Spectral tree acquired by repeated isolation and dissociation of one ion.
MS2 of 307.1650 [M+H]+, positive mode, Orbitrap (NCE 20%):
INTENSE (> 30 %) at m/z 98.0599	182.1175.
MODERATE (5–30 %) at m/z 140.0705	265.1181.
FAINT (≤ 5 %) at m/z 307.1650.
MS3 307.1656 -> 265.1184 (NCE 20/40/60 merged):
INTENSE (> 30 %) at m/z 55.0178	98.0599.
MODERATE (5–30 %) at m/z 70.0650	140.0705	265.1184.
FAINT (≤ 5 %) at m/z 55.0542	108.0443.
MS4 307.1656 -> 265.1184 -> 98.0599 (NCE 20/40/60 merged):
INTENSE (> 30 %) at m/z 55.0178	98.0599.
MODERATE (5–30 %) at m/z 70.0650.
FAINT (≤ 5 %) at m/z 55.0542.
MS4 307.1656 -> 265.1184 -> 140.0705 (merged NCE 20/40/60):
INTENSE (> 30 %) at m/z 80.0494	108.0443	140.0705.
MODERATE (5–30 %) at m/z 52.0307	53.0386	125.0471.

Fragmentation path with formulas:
C16H23N2O4+ -(C3H6)-> C13H17N2O4+ -(C8H9NO3)-> C5H8NO+
C16H23N2O4+ -(C3H6)-> C13H17N2O4+ -(C6H7NO2)-> C7H10NO2+
formula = C16H22N2O4
smiles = N(C(=O)C1CCCC(=O)N1)c1ccc(OC(C)C)c(OC)c1
